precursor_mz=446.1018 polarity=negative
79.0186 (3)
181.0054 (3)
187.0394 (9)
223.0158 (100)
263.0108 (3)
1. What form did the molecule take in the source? [M-H]-
2. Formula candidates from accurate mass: C22H22ClNO7 (+1.3 ppm), C16H14F5N7O3 (+2.8 ppm), C13H26N3O10PS (+3.2 ppm), C20H17F3N5O2P (+4.2 ppm), C14H27Cl2N5O5S (-4.3 ppm); 138 CHNOPSFCl formulas within 5 ppm
3. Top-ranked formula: C22H22ClNO7
4. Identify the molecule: 2-[(6-chloro-3,4-dimethyl-2-oxo-2H-chromen-7-yl)oxy]-N-(3,4,5-trimethoxyphenyl)acetamide
5. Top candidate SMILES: COc1cc(NC(=O)COc2cc3oc(=O)c(C)c(C)c3cc2Cl)cc(OC)c1OC
6. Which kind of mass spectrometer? Orbitrap ID-X, MSn scans merged into one pseudo-MS2
7. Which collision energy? NCE 15/20/40/60 merged
